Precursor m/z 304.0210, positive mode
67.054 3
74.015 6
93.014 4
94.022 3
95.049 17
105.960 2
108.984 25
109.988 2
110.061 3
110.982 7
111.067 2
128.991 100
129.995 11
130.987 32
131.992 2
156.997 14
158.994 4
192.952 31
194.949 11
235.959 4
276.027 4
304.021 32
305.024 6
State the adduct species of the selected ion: [M+H-NH3]+
Formulas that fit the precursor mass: C14H18Cl2O2S (-0.6 ppm), C12H14ClFN2O3S (+1.6 ppm), C14H12ClF3O3 (-7.6 ppm); 98 CHNOPSFCl formulas within 10 ppm
What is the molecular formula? C12H14ClFN2O3S
Major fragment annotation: 192.952 C6H3ClFO2S+; 128.991 C6H3ClF+; 108.984 C6H2Cl+
What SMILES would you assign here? NC(=O)CC1(CNS(=O)(=O)c2cc(F)cc(Cl)c2)CC1
Which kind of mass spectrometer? Bruker timsTOF Pro 2
Energy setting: 20/40/60 eV combined
Collision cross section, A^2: 160.1
